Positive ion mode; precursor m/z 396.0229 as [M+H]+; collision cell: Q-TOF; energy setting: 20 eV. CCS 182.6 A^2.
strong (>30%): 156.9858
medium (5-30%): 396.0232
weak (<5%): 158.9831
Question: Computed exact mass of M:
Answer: 395.0143
Question: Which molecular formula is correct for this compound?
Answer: C16H11ClFN3O4S
Question: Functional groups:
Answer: ester; benzene ring; pyrazole; aryl fluoride; aryl chloride
Question: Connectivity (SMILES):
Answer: Nc1cc(OC(=O)c2ccc(F)cc2Cl)nn1S(=O)(=O)c1ccccc1
